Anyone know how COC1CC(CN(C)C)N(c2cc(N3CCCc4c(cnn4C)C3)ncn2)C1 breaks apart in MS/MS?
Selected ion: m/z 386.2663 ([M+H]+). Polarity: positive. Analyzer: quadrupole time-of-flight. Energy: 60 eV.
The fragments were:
strong (>30%): 207.1242 [C10H15N4O+] 135.0898 119.0609 [C7H7N2+] 109.0767 [C6H9N2+] 94.0655 [C6H8N+]
medium (5-30%): 180.1133 [C9H14N3O+] 147.0672 [C7H7N4+] 120.0652
CCS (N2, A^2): 198.5
